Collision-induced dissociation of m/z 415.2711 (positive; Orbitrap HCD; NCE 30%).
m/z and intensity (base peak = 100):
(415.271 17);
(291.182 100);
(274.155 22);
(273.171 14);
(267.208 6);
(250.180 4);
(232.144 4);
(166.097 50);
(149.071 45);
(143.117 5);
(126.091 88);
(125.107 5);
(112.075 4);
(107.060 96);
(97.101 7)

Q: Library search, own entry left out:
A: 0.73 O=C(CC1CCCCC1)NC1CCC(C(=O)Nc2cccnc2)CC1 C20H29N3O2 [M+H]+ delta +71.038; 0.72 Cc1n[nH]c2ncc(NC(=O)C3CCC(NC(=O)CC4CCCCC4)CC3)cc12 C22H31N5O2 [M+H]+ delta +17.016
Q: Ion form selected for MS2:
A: [M+H]+
Q: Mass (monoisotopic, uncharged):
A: 414.2631
Q: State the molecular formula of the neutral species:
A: C23H34N4O3
Q: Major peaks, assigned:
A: 291.182 C15H23N4O2+, 274.155 C15H20N3O2+, 273.171 C15H21N4O+, 166.097 C8H12N3O+, 149.071 C8H9N2O+, 126.091 C7H12NO+, 107.060 C6H7N2+, 97.101 C7H13+
Q: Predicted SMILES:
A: CC(=O)Nc1ccc(CNC(=O)C2CCC(NC(=O)CC3CCCCC3)CC2)cn1
